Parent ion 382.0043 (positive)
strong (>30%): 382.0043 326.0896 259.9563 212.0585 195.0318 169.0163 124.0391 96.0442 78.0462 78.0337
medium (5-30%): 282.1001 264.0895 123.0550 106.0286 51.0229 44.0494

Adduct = [M+H]+
Neutral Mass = 380.9974
Formula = C14H12IN3O2
Smiles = COc1ccc(C=NNC(=O)c2ccccn2)cc1I
Instrument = Orbitrap ID-X, MSn scans merged into one pseudo-MS2
Collision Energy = merged NCE 20/30/40/60
